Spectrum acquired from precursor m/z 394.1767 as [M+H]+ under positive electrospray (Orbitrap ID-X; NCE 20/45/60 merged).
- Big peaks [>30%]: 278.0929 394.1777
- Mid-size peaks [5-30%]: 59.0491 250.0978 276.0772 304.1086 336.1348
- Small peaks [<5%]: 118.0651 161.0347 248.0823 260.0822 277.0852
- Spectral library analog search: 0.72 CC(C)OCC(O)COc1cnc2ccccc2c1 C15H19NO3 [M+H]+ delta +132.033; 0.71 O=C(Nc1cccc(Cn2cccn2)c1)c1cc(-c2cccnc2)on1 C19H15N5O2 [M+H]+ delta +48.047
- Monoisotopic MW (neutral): 393.1689
- Provide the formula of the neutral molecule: C22H23N3O4
- Parent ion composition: C22H24N3O4+
- What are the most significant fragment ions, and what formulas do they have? 336.1348 C19H18N3O3+; 304.1086 C18H14N3O2+; 278.0929 C16H12N3O2+; 276.0772 C16H10N3O2+; 250.0978 C15H12N3O+; 118.0651 C8H8N+; 59.0491 C3H7O+
- How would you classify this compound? Organoheterocyclic compounds > Diazanaphthalenes > Benzodiazines
- Identify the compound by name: Erlotinib
- Output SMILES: C#Cc1cccc(Nc2ncnc3cc(OCCOC)c(OCCOC)cc23)c1
